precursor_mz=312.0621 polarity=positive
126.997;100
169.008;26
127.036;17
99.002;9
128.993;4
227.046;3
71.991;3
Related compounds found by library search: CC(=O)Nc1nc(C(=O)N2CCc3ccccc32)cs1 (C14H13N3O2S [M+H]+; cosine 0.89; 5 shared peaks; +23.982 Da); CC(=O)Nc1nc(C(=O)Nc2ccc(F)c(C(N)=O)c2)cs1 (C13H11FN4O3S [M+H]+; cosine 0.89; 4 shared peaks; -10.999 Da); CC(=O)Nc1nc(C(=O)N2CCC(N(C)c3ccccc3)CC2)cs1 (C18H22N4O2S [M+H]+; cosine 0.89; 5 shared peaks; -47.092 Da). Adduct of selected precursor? [M+H]+. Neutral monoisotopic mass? 311.0540. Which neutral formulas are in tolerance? C9H14ClF4NO4 (+0.2 ppm), C10H12F3N3O3S (-1.0 ppm), C13H11F2N3O2S (+2.6 ppm), C9H15Cl2F4N3 (-9.9 ppm); 64 CHNOPSFCl formulas within 10 ppm. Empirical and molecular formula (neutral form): C13H11F2N3O2S. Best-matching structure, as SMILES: CC(=O)Nc1nc(C(=O)NCc2cc(F)cc(F)c2)cs1. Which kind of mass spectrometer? Bruker timsTOF Pro 2. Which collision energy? 40 eV. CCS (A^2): 173.0.
